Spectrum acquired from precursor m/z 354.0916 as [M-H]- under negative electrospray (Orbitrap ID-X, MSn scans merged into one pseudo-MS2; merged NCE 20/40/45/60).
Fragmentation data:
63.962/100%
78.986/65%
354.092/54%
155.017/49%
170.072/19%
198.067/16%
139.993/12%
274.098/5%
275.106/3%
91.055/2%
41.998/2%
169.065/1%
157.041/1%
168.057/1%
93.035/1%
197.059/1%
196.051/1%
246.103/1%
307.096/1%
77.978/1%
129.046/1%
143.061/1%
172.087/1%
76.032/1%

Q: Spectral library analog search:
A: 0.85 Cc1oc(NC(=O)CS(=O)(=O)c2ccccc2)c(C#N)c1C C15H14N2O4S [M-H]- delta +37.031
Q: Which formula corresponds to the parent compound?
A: C18H17N3O3S
Q: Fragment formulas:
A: 274.098 C17H12N3O-, 198.067 C11H8N3O-, 170.072 C10H8N3-, 155.017 C7H7O2S-, 78.986 CH3O2S-, 63.962 O2S-
Q: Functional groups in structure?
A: amide; sulfone; benzene ring; imidazole
Q: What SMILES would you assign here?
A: Cn1ccnc1-c1cccc(NC(=O)c2ccc(S(C)(=O)=O)cc2)c1
